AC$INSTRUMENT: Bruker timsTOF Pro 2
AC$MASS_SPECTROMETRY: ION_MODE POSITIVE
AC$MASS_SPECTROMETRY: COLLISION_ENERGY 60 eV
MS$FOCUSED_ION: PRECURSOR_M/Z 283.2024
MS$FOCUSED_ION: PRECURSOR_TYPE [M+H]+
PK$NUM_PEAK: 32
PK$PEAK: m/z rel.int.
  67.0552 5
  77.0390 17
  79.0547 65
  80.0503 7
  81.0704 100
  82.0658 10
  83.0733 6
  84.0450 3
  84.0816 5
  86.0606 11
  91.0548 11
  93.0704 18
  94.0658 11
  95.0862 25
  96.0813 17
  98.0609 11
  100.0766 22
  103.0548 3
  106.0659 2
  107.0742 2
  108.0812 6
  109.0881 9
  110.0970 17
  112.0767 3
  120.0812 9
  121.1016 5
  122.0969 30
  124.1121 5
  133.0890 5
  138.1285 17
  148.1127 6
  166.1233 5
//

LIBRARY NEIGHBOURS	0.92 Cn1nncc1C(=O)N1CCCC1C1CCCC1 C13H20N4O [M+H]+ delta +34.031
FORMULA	C15H26N2O3
FRAGMENTS	122.0969 C8H12N+, 110.0970 C7H12N+, 100.0766 C5H10NO+, 95.0862 C7H11+, 93.0704 C7H9+, 81.0704 C6H9+, 79.0547 C6H7+, 77.0390 C6H5+
SMILES	O=C(NCC1COCCO1)N1CCCC1C1CCCC1
